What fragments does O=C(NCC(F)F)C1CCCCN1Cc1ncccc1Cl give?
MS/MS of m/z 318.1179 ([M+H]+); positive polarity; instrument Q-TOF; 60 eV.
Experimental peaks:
82.066 320; 83.074 302; 84.081 138; 90.035 311; 96.082 339; 99.000 135; 126.011 1000; 164.027 107; 173.108 70; 180.058 78; 181.054 104; 209.085 209
CCS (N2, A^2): 168.3
